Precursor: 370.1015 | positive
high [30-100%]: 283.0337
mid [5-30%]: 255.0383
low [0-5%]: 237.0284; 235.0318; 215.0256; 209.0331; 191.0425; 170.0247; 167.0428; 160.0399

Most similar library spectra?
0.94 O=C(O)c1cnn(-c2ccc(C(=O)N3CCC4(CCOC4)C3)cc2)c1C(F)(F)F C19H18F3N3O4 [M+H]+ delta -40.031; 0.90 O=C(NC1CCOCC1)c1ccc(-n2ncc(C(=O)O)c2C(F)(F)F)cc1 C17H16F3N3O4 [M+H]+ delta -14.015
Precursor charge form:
[M+H]+
Based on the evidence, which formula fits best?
C16H14F3N3O4
Precursor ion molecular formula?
C16H15F3N3O4+
Annotate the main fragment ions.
283.0337 C12H6F3N2O3+; 255.0383 C11H6F3N2O2+
Write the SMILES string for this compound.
O=C(O)c1cnn(-c2ccc(C(=O)N3CCOCC3)cc2)c1C(F)(F)F
Name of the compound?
1-[4-(morpholine-4-carbonyl)phenyl]-5-(trifluoromethyl)-1H-pyrazole-4-carboxylic acid
Instrument:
Bruker timsTOF Pro 2
Collision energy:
40 eV
CCS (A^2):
184.7
